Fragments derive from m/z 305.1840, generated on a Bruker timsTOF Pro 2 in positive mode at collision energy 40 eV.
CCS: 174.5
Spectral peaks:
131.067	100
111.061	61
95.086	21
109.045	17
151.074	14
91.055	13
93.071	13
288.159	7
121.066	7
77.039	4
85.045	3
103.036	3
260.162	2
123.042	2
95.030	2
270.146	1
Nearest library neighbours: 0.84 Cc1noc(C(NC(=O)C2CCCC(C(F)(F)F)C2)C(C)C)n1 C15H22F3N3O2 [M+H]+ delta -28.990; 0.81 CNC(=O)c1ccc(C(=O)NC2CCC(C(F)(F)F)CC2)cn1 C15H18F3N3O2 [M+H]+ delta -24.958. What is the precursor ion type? [M+H]+. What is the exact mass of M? 304.1762. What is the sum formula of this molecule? C15H23F3N2O. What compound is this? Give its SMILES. NC1CC2CC(C(=O)NCC3(C(F)(F)F)CCCC3)CC12.
